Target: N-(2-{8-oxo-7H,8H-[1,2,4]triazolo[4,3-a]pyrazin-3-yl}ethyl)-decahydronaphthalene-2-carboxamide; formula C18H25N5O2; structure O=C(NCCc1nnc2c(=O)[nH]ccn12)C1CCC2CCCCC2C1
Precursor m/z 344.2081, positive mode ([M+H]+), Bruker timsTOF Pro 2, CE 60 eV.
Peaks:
163.0623, 1.000 = C7H7N4O+ / 151.0622, 0.793 = C6H7N4O+ / 111.0433, 0.786 / 81.0705, 0.600 = C6H9+ / 95.0859, 0.531 = C7H11+ / 82.0405, 0.442 / 180.0896, 0.156 = C7H10N5O+ / 79.0547, 0.142 = C6H7+
Collision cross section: 192.9
